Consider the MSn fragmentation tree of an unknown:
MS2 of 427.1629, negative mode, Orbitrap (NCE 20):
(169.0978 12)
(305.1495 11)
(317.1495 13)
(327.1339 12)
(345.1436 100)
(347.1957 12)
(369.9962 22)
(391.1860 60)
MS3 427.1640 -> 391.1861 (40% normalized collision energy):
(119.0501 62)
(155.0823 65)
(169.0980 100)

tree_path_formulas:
C20H28ClN2O6- -(ClH)-> C20H27N2O6-
{"adduct": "[M+Cl]-", "formula": "C20H28N2O6", "smiles": "CCOC(=O)C1OC1C(=O)NC(CC(C)C)C(=O)NCCc1ccc(O)cc1", "name": "JPM-OEt"}
